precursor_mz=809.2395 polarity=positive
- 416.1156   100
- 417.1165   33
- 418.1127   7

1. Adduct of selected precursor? [2M+Na]+
2. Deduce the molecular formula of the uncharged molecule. C20H19N5O2S
3. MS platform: Bruker timsTOF Pro 2
4. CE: stepped 20/40/60 eV
5. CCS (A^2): 278.6
